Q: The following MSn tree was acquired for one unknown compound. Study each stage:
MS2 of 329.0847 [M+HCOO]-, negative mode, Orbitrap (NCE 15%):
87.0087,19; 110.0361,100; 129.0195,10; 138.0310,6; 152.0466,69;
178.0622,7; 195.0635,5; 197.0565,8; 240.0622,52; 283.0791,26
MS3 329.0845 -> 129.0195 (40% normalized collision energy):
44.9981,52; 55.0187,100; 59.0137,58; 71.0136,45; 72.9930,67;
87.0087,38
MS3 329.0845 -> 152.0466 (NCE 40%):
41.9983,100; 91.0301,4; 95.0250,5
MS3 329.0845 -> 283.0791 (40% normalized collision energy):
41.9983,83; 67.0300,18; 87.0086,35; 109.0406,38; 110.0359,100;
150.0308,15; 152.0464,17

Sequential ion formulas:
C10H13N6O7- -(C5H8N6O3)-> C5H5O4-
C10H13N6O7- -(C4H7N3O5)-> C6H6N3O2-
C10H13N6O7- -(CH2O2)-> C9H11N6O5-
Q: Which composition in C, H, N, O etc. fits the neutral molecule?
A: C9H12N6O5
Q: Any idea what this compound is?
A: 4'-Azidocytidine
Q: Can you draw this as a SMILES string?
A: [N-]=[N+]=NC1(CO)OC(n2ccc(N)nc2=O)C(O)C1O
